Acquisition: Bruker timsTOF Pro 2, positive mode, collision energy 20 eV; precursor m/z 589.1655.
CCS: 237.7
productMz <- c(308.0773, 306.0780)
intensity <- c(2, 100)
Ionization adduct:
[2M+Na]+
Neutral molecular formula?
C13H17NO4S
